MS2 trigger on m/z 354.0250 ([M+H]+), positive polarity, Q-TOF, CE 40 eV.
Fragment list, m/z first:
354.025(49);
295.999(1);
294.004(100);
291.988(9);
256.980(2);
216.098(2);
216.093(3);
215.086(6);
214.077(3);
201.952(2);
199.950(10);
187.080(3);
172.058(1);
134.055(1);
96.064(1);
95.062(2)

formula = C14H13BrFN3O2
smiles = COC(=O)C1CCn2c(nnc2-c2cc(F)ccc2Br)C1
